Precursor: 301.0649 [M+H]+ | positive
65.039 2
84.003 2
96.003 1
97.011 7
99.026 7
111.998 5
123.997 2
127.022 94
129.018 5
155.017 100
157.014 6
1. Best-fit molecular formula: C15H12N2O3S
2. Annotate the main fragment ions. 155.017 C7H7O2S+, 127.022 C6H7OS+, 111.998 C5H4OS+, 99.026 C5H7S+, 97.011 C5H5S+
3. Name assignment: methyl 5-[(4-oxo-3,4-dihydroquinazolin-3-yl)methyl]thiophene-2-carboxylate
4. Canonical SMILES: COC(=O)c1ccc(Cn2cnc3ccccc3c2=O)s1
5. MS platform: Bruker timsTOF Pro 2
6. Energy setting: 40 eV
7. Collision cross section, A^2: 170.1
